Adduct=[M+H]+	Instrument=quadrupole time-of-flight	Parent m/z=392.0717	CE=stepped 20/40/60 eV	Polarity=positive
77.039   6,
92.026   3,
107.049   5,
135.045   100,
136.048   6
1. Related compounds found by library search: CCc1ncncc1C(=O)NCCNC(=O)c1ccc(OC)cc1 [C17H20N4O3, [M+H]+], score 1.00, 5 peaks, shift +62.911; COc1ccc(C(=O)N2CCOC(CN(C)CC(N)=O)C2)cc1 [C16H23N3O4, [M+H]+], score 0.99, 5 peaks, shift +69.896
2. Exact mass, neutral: 391.0638
3. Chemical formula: C17H14FN3O5S
4. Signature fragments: 77.039 = phenyl
5. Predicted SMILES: COc1ccc(C(=O)Oc2cc(N)n(S(=O)(=O)c3cccc(F)c3)n2)cc1
6. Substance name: 5-amino-1-(3-fluorobenzenesulfonyl)-1H-pyrazol-3-yl 4-methoxybenzoate
